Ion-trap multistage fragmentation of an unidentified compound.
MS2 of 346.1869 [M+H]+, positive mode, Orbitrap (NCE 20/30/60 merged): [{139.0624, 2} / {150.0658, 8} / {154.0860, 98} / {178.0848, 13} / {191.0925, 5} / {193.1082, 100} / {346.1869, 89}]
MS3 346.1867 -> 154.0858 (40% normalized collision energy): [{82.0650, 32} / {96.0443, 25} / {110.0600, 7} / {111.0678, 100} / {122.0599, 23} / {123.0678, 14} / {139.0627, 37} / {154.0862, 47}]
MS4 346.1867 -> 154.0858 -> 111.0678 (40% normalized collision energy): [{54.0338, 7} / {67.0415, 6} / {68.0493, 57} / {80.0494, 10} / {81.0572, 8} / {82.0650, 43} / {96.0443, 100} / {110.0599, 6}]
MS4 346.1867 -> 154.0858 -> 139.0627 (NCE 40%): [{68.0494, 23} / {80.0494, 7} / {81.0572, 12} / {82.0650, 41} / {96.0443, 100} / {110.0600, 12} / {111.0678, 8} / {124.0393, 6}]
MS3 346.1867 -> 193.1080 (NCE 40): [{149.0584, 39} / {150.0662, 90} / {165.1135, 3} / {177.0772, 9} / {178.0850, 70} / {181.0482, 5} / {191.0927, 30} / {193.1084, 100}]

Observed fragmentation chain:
C17H24N5O3+ -(C9H12N4O)-> C8H12NO2+ -(C2H3O)-> C6H9NO+
C17H24N5O3+ -(C9H12N4O)-> C8H12NO2+ -(CH3)-> C7H9NO2+
C17H24N5O3+ -(C8H11NO2)-> C9H13N4O+
Give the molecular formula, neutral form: C17H23N5O3. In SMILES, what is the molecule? O=C(Nc1cc(OC)cc(OC)c1)Nc1c(C)nc(N(C)C)nc1C.
